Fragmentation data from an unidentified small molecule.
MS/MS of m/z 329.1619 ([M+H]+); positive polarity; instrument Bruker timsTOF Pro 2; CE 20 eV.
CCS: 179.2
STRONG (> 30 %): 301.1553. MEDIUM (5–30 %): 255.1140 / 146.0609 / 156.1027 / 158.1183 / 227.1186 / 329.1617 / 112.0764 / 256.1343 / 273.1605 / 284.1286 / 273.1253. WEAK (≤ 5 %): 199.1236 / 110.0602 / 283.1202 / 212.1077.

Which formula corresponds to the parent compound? C17H20N4O3
Structure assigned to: ethyl (3S)-1-(5-phenyl-1H-1,2,3-triazole-4-carbonyl)piperidine-3-carboxylate
What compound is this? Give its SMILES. c1ccccc1-c1[nH]nnc1C(=O)N1CCCC(C(=O)OCC)C1
